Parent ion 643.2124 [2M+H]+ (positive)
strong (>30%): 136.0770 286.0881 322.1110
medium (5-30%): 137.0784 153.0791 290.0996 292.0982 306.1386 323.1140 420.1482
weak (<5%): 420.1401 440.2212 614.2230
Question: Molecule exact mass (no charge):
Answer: 321.1035
Question: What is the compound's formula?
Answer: C16H19NO4S
Question: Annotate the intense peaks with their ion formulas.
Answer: 322.1110 C16H20NO4S+; 286.0881 C16H16NO2S+; 136.0770 C8H10NO+
Question: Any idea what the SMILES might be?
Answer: CCc1cccc(S(=O)(=O)Nc2cc(CO)cc(CO)c2)c1
Question: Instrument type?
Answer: Bruker timsTOF Pro 2
Question: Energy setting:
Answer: 20 eV
Question: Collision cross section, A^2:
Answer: 244.0
